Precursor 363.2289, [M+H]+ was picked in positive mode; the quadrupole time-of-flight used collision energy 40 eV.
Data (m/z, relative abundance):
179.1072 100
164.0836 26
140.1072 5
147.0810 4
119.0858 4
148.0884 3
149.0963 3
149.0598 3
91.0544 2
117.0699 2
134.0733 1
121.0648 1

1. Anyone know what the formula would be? C20H30N2O4
2. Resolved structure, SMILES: COc1cc(C)c(C(C)NC(=O)CN2CCOC3(CCC3)C2)cc1OC
